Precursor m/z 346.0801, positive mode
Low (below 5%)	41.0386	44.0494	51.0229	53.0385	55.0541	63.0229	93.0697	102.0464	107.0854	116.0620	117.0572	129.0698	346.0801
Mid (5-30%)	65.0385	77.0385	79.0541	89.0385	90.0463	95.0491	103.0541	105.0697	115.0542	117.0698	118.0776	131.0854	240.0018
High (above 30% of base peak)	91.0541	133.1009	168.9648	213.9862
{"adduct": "[M+H]+", "formula": "C18H20BrNO", "fragments": "213.9862 C8H9BrNO+, 168.9648 C7H6Br+, 133.1009 C10H13+", "diagnostic_ions": "91.0541 = benzyl/tropylium; 77.0385 = phenyl", "rdbe": "9", "groups": "amide, benzene ring, aryl bromide", "smiles": "Cc1ccc(C)c(C(C)NC(=O)Cc2ccc(Br)cc2)c1", "instrument": "Orbitrap ID-X, MSn scans merged into one pseudo-MS2", "collision_energy": "stepped or merged NCE 15/20/40/60"}
